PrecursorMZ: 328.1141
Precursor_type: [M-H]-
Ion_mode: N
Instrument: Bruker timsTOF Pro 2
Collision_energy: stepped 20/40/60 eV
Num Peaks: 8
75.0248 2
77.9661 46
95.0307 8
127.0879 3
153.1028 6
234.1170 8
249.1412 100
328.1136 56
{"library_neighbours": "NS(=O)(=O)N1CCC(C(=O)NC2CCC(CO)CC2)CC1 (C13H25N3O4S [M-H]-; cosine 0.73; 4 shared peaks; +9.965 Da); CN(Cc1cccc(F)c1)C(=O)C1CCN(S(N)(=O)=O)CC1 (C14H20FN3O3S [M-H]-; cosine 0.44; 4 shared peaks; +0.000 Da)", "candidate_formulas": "C14H20FN3O3S (+1.3 ppm), C12H17F2N7S (-6.2 ppm), C14H17F2N3O4 (+8.1 ppm); 52 CHNOPSFCl formulas within 10 ppm", "formula": "C14H20FN3O3S", "fragments": "249.1412 C14H18FN2O-, 234.1170 C13H15FN2O-, 153.1028 C8H13N2O-, 95.0307 C6H4F-, 77.9661 NO2S-", "smiles": "N(C(=O)C1CCN(S(N)(=O)=O)CC1)C(C)c1cccc(F)c1"}
